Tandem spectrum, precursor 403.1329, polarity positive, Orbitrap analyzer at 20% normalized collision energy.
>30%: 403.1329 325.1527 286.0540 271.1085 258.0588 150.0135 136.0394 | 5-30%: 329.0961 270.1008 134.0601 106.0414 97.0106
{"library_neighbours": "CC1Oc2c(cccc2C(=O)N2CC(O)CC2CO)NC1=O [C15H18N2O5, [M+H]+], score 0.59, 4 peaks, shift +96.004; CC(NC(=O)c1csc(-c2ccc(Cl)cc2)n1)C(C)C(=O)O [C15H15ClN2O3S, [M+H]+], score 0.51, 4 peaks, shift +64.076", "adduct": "[M+H]+", "candidate_formulas": "C13H25ClF5N2O2P (-1.5 ppm), C20H22N2O5S (+1.7 ppm), C15H23ClN6O3S (+3.8 ppm), C10H20F6N6O2S (-4.1 ppm); 84 CHNOPSFCl formulas within 5 ppm", "formula": "C20H22N2O5S", "smiles": "CCOC(=O)C1CSC(Cc2ccc(OCc3ccc([N+](=O)[O-])cc3)cc2)N1"}
